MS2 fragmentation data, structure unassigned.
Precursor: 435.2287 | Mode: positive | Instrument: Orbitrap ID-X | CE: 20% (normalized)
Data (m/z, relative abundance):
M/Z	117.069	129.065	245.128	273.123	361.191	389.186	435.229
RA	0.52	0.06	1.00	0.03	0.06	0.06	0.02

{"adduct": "[M+H-H2O]+", "formula": "C26H32N2O5", "smiles": "CCOC(=O)C(CCc1ccccc1)NC(C)C(=O)N(CC(=O)O)C1Cc2ccccc2C1", "name": "Delapril"}
